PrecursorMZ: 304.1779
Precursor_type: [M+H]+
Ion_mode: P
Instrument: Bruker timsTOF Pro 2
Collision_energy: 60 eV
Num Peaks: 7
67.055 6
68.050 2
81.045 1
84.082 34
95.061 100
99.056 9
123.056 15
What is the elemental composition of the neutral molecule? C15H21N5O2
Write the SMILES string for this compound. Cn1cc(OC2CCCC2NC(=O)Cc2ccnn2C)cn1
